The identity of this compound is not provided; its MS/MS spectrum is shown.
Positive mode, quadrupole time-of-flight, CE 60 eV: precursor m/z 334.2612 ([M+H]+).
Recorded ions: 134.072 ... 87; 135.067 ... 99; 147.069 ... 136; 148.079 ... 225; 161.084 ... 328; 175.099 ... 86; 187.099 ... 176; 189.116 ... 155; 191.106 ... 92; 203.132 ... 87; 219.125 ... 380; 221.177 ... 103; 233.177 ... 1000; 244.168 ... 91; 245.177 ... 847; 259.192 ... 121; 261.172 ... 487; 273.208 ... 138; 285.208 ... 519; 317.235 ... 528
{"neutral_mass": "333.2529", "formula": "C18H31N5O", "rdbe": "6", "smiles": "CCCC1CCN(c2cc(N3CC(OC)CC3CN)ncn2)CC1", "name": "1-[(2S,4S)-4-methoxy-1-[6-(4-propylpiperidin-1-yl)pyrimidin-4-yl]pyrrolidin-2-yl]methanamine"}
